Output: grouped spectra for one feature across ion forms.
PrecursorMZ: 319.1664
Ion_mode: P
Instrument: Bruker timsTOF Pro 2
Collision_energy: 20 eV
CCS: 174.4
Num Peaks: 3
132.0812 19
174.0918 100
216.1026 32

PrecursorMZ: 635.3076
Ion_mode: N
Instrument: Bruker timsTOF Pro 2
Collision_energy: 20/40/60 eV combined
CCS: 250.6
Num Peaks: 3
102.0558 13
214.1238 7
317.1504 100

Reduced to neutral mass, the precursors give 318.1591 from 319.1664 as [M+H]+, 318.1574 from 635.3076 as [2M-H]-.
1. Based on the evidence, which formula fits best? C17H22N2O4
2. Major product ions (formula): from the [2M-H]- precursor, 317.1504 C17H21N2O4-, 214.1238 C14H16NO-, 102.0558 C4H8NO2-
3. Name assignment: 2-[2-(2-acetyl-1,2,3,4-tetrahydroisoquinolin-1-yl)acetamido]butanoic acid
4. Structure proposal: CCC(NC(=O)CC1c2ccccc2CCN1C(C)=O)C(=O)O
